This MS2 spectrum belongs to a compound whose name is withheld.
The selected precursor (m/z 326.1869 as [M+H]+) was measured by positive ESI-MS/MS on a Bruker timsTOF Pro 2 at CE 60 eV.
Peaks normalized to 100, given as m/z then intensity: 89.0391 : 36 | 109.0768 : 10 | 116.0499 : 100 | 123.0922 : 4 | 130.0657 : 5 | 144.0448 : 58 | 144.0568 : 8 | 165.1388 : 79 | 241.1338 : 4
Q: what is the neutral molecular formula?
C19H23N3O2
2D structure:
N#CCc1ccc(C(=O)N2CCCCC2CN2CCCC2=O)cc1
